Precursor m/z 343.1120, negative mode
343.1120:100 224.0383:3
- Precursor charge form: [M-H]-
- Exact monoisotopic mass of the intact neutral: 344.1195
- Possible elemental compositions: C18H20N2O3S (-0.5 ppm), C26H16O (-2.4 ppm), C10H19ClF6N4 (-2.8 ppm); 39 CHNOPSFCl formulas within 5 ppm
- Formula: C18H20N2O3S
- Deduced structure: CC(=O)N1CCc2cc(S(=O)(=O)NC(C)c3ccccc3)ccc21
- MS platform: Orbitrap ID-X
- Which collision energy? NCE 20
